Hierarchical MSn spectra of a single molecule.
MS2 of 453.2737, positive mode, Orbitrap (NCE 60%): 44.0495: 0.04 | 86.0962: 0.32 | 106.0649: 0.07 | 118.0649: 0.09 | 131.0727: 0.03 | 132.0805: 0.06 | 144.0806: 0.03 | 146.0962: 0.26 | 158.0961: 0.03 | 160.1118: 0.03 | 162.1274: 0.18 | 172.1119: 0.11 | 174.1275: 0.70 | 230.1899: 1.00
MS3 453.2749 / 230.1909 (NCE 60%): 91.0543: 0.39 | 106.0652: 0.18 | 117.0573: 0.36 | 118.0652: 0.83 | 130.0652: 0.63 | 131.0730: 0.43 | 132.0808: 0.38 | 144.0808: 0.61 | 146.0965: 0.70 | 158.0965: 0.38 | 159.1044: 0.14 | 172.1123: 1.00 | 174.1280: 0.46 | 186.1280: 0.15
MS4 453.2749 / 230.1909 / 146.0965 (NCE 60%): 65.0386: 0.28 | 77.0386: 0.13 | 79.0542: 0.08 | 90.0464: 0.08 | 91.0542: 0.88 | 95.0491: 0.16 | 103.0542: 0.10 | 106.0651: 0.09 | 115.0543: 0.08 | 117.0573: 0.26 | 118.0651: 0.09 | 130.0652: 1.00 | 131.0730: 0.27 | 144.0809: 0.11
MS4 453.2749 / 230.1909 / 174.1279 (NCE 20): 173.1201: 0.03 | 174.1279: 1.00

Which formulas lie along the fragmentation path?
C27H37N2O4+, minus C11H13NO4 gives C16H24N+, minus C6H12 gives C10H12N+
C27H37N2O4+, minus C11H13NO4 gives C16H24N+, minus C4H8 gives C12H16N+
Adduct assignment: [M+H]+
Formula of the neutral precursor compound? C27H36N2O4
Class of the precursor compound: Piperidines / Phenylpiperidines
State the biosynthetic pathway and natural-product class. Terpenoids / Diterpenoids / Abietane diterpenoids
Library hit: Repaglinide
Can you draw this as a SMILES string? CCOc1cc(CC(=O)NC(CC(C)C)c2ccccc2N2CCCCC2)ccc1C(=O)O
